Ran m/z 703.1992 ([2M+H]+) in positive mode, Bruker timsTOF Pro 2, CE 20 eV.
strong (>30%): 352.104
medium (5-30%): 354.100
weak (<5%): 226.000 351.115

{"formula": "C17H21NO3S2", "smiles": "O=S(=O)(NCC1CCOC2(CCC2)C1)c1csc2ccccc12"}
